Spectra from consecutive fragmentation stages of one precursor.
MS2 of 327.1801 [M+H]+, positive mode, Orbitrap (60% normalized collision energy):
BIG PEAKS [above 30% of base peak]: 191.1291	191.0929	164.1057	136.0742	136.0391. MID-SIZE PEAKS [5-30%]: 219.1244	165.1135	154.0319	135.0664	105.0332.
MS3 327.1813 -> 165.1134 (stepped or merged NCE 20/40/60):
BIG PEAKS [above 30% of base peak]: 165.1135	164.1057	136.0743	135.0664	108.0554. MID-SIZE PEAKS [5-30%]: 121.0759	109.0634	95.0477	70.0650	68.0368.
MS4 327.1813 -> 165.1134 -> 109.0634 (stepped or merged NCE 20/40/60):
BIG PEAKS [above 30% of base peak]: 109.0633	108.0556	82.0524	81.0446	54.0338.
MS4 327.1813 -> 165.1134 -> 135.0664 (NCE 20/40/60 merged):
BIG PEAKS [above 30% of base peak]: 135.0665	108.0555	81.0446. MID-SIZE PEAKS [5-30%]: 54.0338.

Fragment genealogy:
C18H23N4O2+ -(C10H10O2)-> C8H13N4+ -(C3H6N)-> C5H7N3+
C18H23N4O2+ -(C10H10O2)-> C8H13N4+ -(C2H6)-> C6H7N4+
formula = C18H22N4O2
smiles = Cc1cccc(OC(C)C(=O)Nc2cc(N3CCCC3)ncn2)c1
